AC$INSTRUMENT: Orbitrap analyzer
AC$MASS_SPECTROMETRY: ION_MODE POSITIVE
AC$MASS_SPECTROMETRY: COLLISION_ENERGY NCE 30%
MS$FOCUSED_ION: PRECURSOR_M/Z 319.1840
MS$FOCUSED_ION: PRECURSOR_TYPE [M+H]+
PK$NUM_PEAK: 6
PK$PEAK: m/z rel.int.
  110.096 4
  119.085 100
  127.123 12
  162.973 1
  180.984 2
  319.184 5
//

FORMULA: C18H26N2OS
SMILES: Cc1cc(C)cc(CSCC(=O)NN=C2CCCCCC2)c1
